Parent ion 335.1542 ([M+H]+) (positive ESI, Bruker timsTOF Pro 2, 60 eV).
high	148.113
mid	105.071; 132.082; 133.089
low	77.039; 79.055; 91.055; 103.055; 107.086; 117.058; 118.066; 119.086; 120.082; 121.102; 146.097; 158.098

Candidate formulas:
C9H22N10S2 (-0.3 ppm), C14H16F2N8 (+1.0 ppm), C16H28ClO3P (+1.4 ppm), C16H22N4O2S (+1.7 ppm), C15H27ClN2O2S (-3.8 ppm); 55 CHNOPSFCl formulas within 10 ppm
Proposed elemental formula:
C16H22N4O2S
Assigned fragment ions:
148.113 C10H14N+, 133.089 C9H11N+, 132.082 C9H10N+, 118.066 C8H8N+, 105.071 C8H9+
Identify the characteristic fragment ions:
77.039 = phenyl
Resolved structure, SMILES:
Cc1ccc(C)c(N2CCN(S(=O)(=O)c3ccnn3C)CC2)c1
Identified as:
1-(2,5-dimethylphenyl)-4-[(1-methyl-1H-pyrazol-5-yl)sulfonyl]piperazine
